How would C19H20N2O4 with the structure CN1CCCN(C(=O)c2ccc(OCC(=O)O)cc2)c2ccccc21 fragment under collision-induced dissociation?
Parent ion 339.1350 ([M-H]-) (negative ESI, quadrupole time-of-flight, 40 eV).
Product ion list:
<pre>
281.130 (rel. 100)
161.108 (rel. 22)
121.029 (rel. 5)
120.021 (rel. 16)
92.027 (rel. 9)
</pre>
CCS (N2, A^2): 184.8
